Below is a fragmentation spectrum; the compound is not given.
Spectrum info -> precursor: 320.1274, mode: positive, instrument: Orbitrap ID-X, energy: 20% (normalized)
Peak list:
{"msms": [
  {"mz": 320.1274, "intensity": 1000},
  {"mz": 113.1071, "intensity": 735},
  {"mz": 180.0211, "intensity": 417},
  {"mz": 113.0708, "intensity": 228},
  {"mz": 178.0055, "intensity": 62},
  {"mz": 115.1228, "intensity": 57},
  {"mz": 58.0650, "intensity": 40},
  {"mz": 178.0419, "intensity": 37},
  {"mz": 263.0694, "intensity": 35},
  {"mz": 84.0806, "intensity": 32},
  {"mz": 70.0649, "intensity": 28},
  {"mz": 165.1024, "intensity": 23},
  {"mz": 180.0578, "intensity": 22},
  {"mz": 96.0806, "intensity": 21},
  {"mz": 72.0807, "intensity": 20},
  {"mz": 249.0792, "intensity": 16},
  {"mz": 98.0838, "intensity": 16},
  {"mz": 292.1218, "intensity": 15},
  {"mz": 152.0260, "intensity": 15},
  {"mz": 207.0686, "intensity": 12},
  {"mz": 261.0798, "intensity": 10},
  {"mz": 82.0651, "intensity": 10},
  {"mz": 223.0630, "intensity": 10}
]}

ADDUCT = [M+H]+
FORMULA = C15H18ClN5O
SMILES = CN1CCCN(C(=O)c2cn(-c3cccc(Cl)c3)nn2)CC1
